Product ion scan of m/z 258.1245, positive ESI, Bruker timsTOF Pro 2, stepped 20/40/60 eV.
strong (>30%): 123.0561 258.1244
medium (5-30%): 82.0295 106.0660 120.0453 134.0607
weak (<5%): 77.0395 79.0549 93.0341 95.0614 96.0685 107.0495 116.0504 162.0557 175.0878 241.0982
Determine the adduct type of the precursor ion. [M+H]+. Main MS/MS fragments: 241.0982 C14H13N2O2+; 162.0557 C9H8NO2+; 134.0607 C8H8NO+; 123.0561 C6H7N2O+; 120.0453 C7H6NO+; 106.0660 C7H8N+; 79.0549 C6H7+; 77.0395 C6H5+. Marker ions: 77.0395 = phenyl. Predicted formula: C14H15N3O2. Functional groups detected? amide; benzene ring; pyrazole. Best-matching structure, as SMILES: Cc1c(C(=O)N2CCOc3ccccc32)cnn1C.
